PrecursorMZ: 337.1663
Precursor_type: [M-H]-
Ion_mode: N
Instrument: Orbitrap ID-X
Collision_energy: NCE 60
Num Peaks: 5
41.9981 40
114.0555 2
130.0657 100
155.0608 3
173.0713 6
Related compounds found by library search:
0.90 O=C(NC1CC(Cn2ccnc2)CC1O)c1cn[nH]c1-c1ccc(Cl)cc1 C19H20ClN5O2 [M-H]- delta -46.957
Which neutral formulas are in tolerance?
C11H26N6O4S (-0.1 ppm), C19H22N4O2 (-2.1 ppm), C12H19FN10O (+2.5 ppm), C14H25F3N4S (-4.8 ppm); 21 CHNOPSFCl formulas within 5 ppm
Suggest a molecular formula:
C19H22N4O2
Q: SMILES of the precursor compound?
Cc1ccc2[nH]c(C(=O)NC3CCCc4c3cnn4CCO)cc2c1
